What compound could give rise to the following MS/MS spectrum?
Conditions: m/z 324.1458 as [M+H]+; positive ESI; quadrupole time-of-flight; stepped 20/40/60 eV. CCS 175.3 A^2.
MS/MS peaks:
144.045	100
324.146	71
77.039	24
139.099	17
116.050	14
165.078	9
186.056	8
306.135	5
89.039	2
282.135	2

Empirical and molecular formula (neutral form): C17H17N5O2
Any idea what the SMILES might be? Cc1onc(-c2ccccc2)c1C(=O)Nc1nnc(C2CC2)n1C
